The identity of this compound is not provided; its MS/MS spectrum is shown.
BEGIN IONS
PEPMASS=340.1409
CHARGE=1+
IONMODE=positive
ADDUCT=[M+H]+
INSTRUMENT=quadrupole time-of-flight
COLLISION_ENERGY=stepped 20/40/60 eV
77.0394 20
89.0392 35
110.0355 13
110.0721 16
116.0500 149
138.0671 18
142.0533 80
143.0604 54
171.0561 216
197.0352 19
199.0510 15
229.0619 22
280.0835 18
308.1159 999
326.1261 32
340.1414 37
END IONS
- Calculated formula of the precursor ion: C17H18N5O3+
- Identify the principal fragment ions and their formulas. 326.1261 C16H16N5O3+, 308.1159 C16H14N5O2+, 171.0561 C10H7N2O+, 143.0604 C9H7N2+, 142.0533 C9H6N2+
- Identify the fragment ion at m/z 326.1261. C16H16N5O3+
- What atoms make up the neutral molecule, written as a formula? C17H17N5O3
- IHD? 12
- What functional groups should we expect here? ester, amide, methoxy, benzene ring, pyrazole
- Annotated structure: CCn1cc(NC(=O)c2cc(C(=O)OC)nn2-c2ccccc2)cn1
